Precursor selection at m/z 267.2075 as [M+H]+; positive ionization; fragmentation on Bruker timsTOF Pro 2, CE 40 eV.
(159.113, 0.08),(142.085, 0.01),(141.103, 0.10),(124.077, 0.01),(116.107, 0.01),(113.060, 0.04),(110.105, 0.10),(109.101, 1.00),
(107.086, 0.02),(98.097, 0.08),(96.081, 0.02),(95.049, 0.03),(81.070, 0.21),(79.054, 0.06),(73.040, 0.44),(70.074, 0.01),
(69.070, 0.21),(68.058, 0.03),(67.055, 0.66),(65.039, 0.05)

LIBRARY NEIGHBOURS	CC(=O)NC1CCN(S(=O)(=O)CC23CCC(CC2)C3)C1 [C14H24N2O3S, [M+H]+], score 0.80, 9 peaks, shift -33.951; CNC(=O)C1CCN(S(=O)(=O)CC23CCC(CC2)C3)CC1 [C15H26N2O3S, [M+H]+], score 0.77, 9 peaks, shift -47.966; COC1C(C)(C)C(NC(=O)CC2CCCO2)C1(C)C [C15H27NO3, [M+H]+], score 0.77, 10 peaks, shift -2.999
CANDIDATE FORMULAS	C12H27FN2O3 (-1.3 ppm), C15H26N2O2 (+3.0 ppm), C10H27ClN6 (+6.2 ppm), C8H23FN8O (+8.8 ppm); 5 CHNOPSFCl formulas within 10 ppm
FORMULA	C15H26N2O2
FRAGMENTS	159.113 C7H15N2O2+, 141.103 C7H13N2O+, 109.101 C8H13+, 98.097 C6H12N+, 81.070 C6H9+, 73.040 C2H5N2O+, 69.070 C5H9+, 67.055 C5H7+
GROUPS	alcohol; urea
SMILES	CC(C)(O)C1CN(C(=O)NC2CCCC3(CC3)C2)C1
